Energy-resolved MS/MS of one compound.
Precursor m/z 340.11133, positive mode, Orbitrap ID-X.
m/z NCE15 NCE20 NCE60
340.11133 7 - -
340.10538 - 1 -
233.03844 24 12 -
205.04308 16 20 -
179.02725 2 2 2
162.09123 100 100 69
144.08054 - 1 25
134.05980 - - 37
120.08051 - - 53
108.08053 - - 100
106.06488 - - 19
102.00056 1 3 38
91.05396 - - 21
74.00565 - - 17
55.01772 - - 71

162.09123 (C10H12NO+) is most intense at low collision energy but is overtaken by 108.08053 (C7H10N+) at high collision energy.
ADDUCT: [M+H]+
FRAGMENTS: 233.03844 C11H9N2O2S+; 205.04308 C10H9N2OS+; 162.09123 C10H12NO+; 144.08054 C10H10N+; 134.05980 C8H8NO+; 120.08051 C8H10N+; 108.08053 C7H10N+; 106.06488 C7H8N+
FORMULA: C18H17N3O2S
SMILES: Cc1ccccc1NC(=O)CCSc1nnc(-c2ccccc2)o1
